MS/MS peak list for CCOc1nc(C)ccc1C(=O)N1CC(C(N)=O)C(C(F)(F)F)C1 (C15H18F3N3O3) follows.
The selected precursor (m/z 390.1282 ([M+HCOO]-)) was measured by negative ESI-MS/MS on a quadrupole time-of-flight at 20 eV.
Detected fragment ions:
112.0205: 3 C5H3FNO-
151.0504: 2 C7H7N2O2-
179.0826: 38 C9H11N2O2-
284.1042: 100 C15H14N3O3-
304.1105: 55 C15H15FN3O3-
324.1164: 58 C15H16F2N3O3-
344.1225: 4 C15H17F3N3O3-
Ion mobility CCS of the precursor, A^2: 184.6
